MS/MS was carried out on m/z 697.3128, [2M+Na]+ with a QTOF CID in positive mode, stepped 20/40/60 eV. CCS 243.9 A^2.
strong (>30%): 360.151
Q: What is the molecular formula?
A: C14H22F3N3O3
